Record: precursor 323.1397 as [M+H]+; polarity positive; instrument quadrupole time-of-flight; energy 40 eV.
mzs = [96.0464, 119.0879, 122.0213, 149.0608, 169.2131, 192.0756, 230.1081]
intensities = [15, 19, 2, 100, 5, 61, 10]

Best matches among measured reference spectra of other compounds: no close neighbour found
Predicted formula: C16H19FN2O4
Substructures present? amide, benzene ring, pyrrolidine
Structure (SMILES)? NC(=O)C1CC(F)CN1C(=O)CCc1ccc2c(c1)OCCO2
